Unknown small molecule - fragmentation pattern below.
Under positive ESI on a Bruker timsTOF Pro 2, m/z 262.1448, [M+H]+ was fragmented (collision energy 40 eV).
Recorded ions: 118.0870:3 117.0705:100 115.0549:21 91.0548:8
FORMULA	C15H19NO3
NAME	methyl 2-[1-(2,3-dihydro-1H-inden-1-yl)-N-methylformamido]propanoate
SMILES	COC(=O)C(C)N(C)C(=O)C1CCc2ccccc21
